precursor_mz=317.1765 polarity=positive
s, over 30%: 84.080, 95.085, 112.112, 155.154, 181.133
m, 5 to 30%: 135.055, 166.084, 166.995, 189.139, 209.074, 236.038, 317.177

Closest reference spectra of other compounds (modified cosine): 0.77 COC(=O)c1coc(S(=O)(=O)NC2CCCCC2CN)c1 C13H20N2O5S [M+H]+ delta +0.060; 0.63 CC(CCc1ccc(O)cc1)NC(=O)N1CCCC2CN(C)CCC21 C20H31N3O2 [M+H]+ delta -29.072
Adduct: [M+H]+
Proposed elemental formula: C17H21FN4O
Fragmentation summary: 181.133 C10H17N2O+, 95.085 C7H11+, 84.080 C5H10N+
Instrument: Orbitrap ID-X
Collision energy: 30% (normalized)
